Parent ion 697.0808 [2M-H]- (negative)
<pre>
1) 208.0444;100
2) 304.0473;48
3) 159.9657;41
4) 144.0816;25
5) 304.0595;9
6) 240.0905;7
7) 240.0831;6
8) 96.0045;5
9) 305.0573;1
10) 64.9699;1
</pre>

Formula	C16H15NO4S2
Smiles	O=C(O)Cc1ccc(S(=O)(=O)N2CC3(CC3)c3ccccc32)s1
Instrument	Bruker timsTOF Pro 2
Collision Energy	40 eV
Ccs	238.6
